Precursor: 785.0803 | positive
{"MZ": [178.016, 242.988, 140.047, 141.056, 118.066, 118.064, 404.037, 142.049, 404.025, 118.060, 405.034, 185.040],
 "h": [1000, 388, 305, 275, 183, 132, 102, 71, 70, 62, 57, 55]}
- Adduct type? [2M+Na]+
- From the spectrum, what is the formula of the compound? C15H15N3O5S2
- Determine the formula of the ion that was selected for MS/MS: C30H30N6NaO10S4+
- Fragment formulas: 140.047 C8H7NNa+, 118.066 C8H8N+
- What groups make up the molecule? carboxylic acid; amide; aniline nitrogen; sulfonamide; benzene ring; thiazole
- Structure, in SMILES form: CC(=O)Nc1nc(C)c(S(=O)(=O)N2c3ccccc3CC2C(=O)O)s1
- Instrument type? Bruker timsTOF Pro 2
- Which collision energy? 60 eV
- Collision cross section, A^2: 268.6
